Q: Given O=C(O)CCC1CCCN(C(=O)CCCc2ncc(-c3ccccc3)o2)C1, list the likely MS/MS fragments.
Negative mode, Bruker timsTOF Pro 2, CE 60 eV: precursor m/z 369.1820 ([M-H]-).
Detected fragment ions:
158.062 = 100
156.103 = 100
103.055 = 66
157.054 = 49
144.045 = 37
146.060 = 13
101.038 = 11
117.046 = 10
163.097 = 9
120.079 = 7
115.042 = 6
Collision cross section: 200.4
